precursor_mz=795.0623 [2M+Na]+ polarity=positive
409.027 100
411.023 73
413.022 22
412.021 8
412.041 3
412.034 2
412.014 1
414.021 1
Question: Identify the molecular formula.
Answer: C15H16Cl2N4O2S
Question: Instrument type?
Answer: Bruker timsTOF Pro 2
Question: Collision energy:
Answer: 20/40/60 eV combined
Question: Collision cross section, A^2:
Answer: 269.7
